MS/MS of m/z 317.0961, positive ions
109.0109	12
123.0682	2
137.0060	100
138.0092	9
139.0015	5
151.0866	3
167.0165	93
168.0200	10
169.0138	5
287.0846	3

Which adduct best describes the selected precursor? [M+H]+
Possible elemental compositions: C16H16N2O3S (+2.1 ppm), C14H13FN6S (-5.8 ppm), C16H16F4S (-6.5 ppm); 64 CHNOPSFCl formulas within 10 ppm
Anyone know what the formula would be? C16H16N2O3S
Parent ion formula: C16H17N2O3S+
Compound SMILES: Cc1cnc2c(c1)N(C(=O)c1cc3c(s1)CCOC3)CCO2
Which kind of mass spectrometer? Bruker timsTOF Pro 2
Which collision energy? 40 eV
Collision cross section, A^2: 176.5
